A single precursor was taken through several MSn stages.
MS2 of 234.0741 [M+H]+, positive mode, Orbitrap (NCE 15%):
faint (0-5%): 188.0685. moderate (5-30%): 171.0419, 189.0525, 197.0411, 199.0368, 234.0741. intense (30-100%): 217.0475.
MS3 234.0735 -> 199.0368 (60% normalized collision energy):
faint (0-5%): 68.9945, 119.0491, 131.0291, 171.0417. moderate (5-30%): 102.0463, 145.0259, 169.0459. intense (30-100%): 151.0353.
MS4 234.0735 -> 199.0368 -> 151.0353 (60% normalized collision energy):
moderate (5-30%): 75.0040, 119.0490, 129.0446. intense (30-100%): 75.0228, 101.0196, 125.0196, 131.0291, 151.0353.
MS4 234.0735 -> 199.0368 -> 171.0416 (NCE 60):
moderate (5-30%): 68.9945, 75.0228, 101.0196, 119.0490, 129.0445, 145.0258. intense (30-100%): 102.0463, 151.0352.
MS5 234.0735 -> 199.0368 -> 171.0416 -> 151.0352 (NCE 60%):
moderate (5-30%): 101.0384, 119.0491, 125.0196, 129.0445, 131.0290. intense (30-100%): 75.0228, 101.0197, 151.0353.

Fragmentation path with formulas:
C10H11F3NO2+ -(H5NO)-> C10H6F3O+ -(CHFO)-> C9H5F2+
C10H11F3NO2+ -(H5NO)-> C10H6F3O+ -(CO)-> C9H6F3+ -(FH)-> C9H5F2+
1. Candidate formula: C10H10F3NO2
2. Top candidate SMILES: CC(N)(C(=O)O)c1cccc(C(F)(F)F)c1
